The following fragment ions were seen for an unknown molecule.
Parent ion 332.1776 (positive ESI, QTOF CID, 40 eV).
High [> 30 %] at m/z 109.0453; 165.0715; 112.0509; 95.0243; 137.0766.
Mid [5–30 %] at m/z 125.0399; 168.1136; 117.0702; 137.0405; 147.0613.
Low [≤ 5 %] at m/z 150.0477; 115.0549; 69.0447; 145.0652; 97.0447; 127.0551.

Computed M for [M+H]+: 332.1776 - 1.0073 = 331.1703
Note: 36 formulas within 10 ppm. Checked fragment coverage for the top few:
C15H23F2N3O3 -1.3 ppm, 97%
C18H22FN3O2 +2.2 ppm, 100%
C18H25N3OS -4.6 ppm, 99%
C11H19F2N9O +6.8 ppm, 100%
Peak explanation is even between C18H22FN3O2 and C11H19F2N9O. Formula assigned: C18H22FN3O2 (+2.2 ppm, RDBE 9).
Going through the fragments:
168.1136 C8H14N3O+, loss of C10H9FO
165.0715 C10H10FO+, loss of C8H13N3O
137.0766 C9H10F+, loss of C9H13N3O2
125.0399 C7H6FO+, loss of C11H17N3O
112.0509 C4H6N3O+, loss of C14H17FO
109.0453 C7H6F+, loss of C11H17N3O2; fluorobenzyl
95.0243 C4H3N2O+, loss of C14H20FNO
Annotation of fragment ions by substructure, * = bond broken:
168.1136 *NC(=O)c1cnn(C(C)(C)C)c1
165.0715 *C1CCCOc2ccc(F)cc21
125.0399 *COc1ccc(F)cc1*
112.0509 *NC(=O)c1cnn(*)c1
We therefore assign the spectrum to CC(C)(C)n1cc(C(=O)NC2CCCOc3ccc(F)cc32)cn1, a compound of formula C18H22FN3O2.
